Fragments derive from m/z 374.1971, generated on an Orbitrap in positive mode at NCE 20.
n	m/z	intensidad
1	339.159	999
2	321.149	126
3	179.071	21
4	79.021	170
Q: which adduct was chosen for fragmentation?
[M+NH4]+
Formula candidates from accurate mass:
C18H25FO6 (-0.7 ppm), C17H20F4N4 (+2.4 ppm), C21H24O5 (+2.5 ppm), C19H29FOS2 (-3.1 ppm); 31 CHNOPSFCl formulas within 5 ppm
What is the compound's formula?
C21H24O5
Main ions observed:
339.159 C21H23O4+; 321.149 C21H21O3+
How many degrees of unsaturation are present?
10
Molecule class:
Stilbenes
Resolved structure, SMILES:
C1c2c(OC)cc(CCc3ccccc3)c(C(=O)O)c2OC1C(C)(C)O
